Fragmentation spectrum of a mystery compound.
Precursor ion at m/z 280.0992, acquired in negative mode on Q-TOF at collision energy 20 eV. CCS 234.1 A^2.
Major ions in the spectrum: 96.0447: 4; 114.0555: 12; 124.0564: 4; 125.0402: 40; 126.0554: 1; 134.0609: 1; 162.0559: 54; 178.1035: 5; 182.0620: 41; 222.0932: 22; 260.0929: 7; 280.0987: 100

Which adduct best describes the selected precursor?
[M-H]-
Q: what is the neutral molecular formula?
C14H16FNO4
Report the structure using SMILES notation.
Cc1ccc(F)c(OCC(=O)NC2CC(C(=O)O)C2)c1
